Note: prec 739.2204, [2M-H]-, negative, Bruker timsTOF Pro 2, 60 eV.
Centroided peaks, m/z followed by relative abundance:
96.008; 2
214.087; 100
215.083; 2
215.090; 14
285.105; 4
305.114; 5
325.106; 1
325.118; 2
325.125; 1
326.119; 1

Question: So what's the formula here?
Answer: C17H17F3N2O4
Question: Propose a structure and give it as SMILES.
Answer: O=C(O)C1CN(C(=O)C2CC(=O)N(CC(F)(F)F)C2)Cc2ccccc21
